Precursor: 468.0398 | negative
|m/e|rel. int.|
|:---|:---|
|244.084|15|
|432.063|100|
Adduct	[M+Cl]-
Candidate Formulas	C25H17ClFNOS (+0.1 ppm), C19H17Cl2N5O3 (-1.0 ppm), C10H19Cl2FN9O3P (-1.3 ppm), C22H12FN3O6 (-1.4 ppm), C20H17ClF5NS (+3.1 ppm); 140 CHNOPSFCl formulas within 5 ppm
Formula	C19H17Cl2N5O3
Smiles	Cn1c(=O)c2c(nc(NCc3ccco3)n2Cc2ccc(Cl)cc2Cl)n(C)c1=O
Instrument	Orbitrap ID-X
Collision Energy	merged NCE 15/20/60
